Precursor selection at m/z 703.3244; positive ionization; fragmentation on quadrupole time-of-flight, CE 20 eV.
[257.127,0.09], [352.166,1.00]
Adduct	[2M+H]+
Formula	C20H21N3O3
Fragments	352.166 C20H22N3O3+; 257.127 C15H17N2O2+
Groups	amide; methoxy; nitrile; benzene ring; pyridine; pyrrolidine
Smiles	COC1CC(COc2cccnc2)N(C(=O)Cc2ccc(C#N)cc2)C1
